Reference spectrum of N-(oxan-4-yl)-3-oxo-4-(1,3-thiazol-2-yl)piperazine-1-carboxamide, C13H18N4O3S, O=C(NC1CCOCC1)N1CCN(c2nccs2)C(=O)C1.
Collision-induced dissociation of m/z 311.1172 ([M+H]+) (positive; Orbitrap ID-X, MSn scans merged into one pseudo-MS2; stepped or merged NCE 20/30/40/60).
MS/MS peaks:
Intense, >30%: 182.038 [C7H8N3OS+]	156.059 [C6H10N3S+]	184.054 [C7H10N3OS+]	56.049 [C3H6N+]	127.032 [C5H7N2S+]	101.017 [C3H5N2S+]	58.995	210.033 [C8H8N3O2S+] | Moderate, 5-30%: 311.117 [C13H19N4O3S+]	100.021	125.017 [C5H5N2S+]	113.017 [C4H5N2S+]
